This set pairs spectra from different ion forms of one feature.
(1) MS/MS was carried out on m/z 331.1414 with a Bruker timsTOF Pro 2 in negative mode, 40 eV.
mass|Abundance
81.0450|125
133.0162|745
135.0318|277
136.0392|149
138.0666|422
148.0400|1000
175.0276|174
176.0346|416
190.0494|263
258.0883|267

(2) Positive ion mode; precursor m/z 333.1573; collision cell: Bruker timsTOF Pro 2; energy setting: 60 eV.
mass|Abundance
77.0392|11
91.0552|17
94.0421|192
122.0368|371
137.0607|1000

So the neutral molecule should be 332.1487 from 331.1414 as [M-H]-; 332.1500 from 333.1573 as [M+H]+.
Give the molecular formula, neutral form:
C16H20N4O4
Which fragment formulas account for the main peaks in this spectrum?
from the [M+H]+ precursor, 137.0607 C8H9O2+; 122.0368 C5H4N3O+
Resolved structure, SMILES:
COc1cc(CNC(=O)Cn2cc(C)cn2)ccc1OCC(N)=O
